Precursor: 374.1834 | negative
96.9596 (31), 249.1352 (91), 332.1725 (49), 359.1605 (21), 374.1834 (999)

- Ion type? [M-H]-
- Exact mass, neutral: 375.1907
- Candidate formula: C18H25N5O4
- Exercise: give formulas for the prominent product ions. 332.1725 C16H22N5O3-; 249.1352 C12H17N4O2-
- Which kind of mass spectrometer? Orbitrap ID-X
- CE: 20% (normalized)
